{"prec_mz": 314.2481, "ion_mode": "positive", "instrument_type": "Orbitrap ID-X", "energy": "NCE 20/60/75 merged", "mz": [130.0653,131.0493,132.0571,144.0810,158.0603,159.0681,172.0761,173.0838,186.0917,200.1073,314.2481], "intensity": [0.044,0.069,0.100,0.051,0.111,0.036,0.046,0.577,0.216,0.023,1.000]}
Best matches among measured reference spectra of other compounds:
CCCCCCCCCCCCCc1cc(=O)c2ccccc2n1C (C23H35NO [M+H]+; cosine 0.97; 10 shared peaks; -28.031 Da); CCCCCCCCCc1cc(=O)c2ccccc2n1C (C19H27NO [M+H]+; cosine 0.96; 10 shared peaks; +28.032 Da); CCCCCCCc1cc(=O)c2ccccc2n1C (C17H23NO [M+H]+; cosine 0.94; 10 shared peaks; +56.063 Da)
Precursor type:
[M+H]+
Assigned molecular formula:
C21H31NO
Ring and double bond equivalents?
7
Molecular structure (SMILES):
Cn1c(CCCCCCCCCCC)cc(=O)c2ccccc21
Identify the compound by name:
1-Methyl-2-undecylquinolin-4(1H)-one
